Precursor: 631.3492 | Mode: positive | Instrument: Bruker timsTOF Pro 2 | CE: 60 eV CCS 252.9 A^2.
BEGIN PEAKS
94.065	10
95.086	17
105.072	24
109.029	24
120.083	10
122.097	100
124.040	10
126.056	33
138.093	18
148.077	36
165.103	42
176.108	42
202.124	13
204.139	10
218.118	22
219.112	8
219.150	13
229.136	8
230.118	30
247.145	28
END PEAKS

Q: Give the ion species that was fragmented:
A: [2M+H]+
Q: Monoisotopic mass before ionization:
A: 315.1695
Q: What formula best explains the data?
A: C16H21N5O2
Q: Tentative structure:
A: NC1CC12CCC(NC(=O)c1ccc(Cn3ccnn3)o1)CC2
